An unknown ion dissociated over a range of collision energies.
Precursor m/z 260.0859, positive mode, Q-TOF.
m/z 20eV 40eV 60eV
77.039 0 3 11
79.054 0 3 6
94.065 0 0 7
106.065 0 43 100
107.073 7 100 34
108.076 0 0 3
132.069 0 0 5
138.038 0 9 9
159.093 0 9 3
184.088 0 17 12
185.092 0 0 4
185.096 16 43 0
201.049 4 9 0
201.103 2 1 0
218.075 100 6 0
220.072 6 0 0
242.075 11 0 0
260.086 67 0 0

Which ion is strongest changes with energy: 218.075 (C11H12N3S+) at the low end, 106.065 (C7H8N+) at the high end.
1. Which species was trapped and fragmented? [M+H]+
2. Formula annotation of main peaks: 242.075 C13H12N3S+, 218.075 C11H12N3S+, 107.073 C7H9N+, 106.065 C7H8N+, 77.039 C6H5+
3. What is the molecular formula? C13H13N3OS
4. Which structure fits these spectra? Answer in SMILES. CC(=O)Nc1ccc(Sc2ncccn2)cc1C
